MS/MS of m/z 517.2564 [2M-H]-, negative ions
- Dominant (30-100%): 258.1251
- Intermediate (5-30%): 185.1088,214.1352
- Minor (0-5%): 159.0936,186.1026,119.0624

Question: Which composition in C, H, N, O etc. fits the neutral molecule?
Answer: C14H17N3O2
Question: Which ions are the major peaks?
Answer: 258.1251 C14H16N3O2-; 214.1352 C13H16N3-; 185.1088 C12H13N2-
Question: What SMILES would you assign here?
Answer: O=C(O)C1C2CCN(c3cc(C4CC4)ncn3)CC21
Question: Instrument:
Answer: Bruker timsTOF Pro 2
Question: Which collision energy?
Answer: stepped 20/40/60 eV
Question: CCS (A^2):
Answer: 230.8
